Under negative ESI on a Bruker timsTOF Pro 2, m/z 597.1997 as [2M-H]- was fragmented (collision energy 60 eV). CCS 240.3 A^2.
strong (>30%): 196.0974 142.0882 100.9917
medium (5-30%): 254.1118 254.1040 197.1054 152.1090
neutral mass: 299.1037
formula: C13H18ClN3O3
fragments: 152.1090 C9H14NO-, 142.0882 C7H12NO2-, 100.9917 C3H2ClN2-
groups: carboxylic acid; amide; piperidine; pyrazole; aryl chloride
smiles: CC1CCC(C(=O)O)CN1C(=O)CCn1cc(Cl)cn1
